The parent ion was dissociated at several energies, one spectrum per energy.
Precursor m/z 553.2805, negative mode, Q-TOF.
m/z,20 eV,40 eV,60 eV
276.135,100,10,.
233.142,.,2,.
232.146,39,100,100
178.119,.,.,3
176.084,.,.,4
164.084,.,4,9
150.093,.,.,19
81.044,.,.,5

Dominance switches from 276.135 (C14H18N3O3-) to 232.146 (C13H18N3O-) across the collision energy range.
ADDUCT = [2M-H]-
FRAGMENTS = 276.135 C14H18N3O3-; 232.146 C13H18N3O-; 150.093 C9H12NO-
FORMULA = C14H19N3O3
SMILES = Cn1nccc1C(NC(=O)C1CCC=CCC1)C(=O)O
